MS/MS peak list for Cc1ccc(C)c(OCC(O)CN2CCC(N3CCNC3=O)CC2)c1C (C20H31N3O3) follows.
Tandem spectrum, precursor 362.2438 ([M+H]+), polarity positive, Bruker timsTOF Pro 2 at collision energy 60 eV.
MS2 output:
70.0659:3[C4H8N+] 80.0506:6[C5H6N+] 82.0657:15[C5H8N+] 85.0404:9[C3H5N2O+] 86.0606:3[C4H8NO+] 87.0559:3[C3H7N2O+] 91.0545:5[C7H7+] 94.0656:3[C6H8N+] 96.0813:27[C6H10N+] 98.0971:36[C6H12N+] 100.0764:20[C5H10NO+] 119.0863:13[C9H11+] 122.0971:6[C8H12N+] 124.1126:19[C8H14N+] 125.0718:45[C6H9N2O+] 139.0874:100[C7H11N2O+] 140.1075:3[C8H14NO+] 153.1037:12[C8H13N2O+] 160.0894:3[C9H10N3+] 210.1611:7[C11H20N3O+]
Collision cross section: 192.8
